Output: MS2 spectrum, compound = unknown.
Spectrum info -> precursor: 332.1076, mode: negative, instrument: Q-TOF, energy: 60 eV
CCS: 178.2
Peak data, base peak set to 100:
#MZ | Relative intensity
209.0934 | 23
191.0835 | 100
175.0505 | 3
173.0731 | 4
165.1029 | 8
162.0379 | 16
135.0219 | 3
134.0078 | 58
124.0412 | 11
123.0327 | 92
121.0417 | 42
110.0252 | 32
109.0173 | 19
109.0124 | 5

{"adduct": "[M-H]-", "formula": "C16H19N3O3S", "smiles": "CC(C)(CNC(=O)C12CCC(=O)N1c1ccccc1S2)C(N)=O"}
